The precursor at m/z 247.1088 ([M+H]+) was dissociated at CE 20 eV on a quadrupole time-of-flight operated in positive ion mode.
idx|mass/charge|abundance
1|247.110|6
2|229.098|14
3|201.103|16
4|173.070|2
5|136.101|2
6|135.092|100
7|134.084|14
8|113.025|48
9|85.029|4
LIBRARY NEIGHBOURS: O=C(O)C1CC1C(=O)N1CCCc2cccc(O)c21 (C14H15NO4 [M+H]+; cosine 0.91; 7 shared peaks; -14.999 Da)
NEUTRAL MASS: 246.1004
FORMULA: C13H14N2O3
FRAGMENTS: 229.098 C13H13N2O2+, 201.103 C12H13N2O+, 135.092 C8H11N2+, 134.084 C8H10N2+, 113.025 C5H5O3+, 85.029 C4H5O2+
SMILES: c1cccc2c1N(C(=O)C1CC1C(=O)O)CCN2
NAME: rac-(1R,2R)-2-(1,2,3,4-tetrahydroquinoxaline-1-carbonyl)cyclopropane-1-carboxylic acid
